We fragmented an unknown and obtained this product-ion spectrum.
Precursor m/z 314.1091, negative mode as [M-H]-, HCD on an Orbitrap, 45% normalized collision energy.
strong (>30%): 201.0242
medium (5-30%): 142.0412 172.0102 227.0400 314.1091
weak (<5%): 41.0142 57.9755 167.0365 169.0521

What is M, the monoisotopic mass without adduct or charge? 315.1154. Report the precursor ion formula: C15H16N5OS-. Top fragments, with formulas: 227.0400 C11H7N4S-; 201.0242 C9H5N4S-; 169.0521 C9H5N4-. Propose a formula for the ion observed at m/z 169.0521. C9H5N4-. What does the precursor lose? C4H9NO (morpholine) to 227.0400. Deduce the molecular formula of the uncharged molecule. C15H17N5OS. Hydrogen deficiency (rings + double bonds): 10. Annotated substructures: tertiary amine, thioether, benzene ring, indole, morpholine. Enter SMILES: c1ccc2c(c1)[nH]c1nc(SCCN3CCOCC3)nnc12.
